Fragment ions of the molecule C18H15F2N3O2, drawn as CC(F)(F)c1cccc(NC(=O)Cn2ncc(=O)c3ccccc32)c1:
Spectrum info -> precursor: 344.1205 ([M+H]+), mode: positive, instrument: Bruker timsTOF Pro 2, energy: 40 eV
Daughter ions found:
147.0561(1.00)
324.1143(0.12)
170.0784(0.11)
150.0718(0.07)
132.0449(0.07)
187.0510(0.05)
134.0605(0.04)
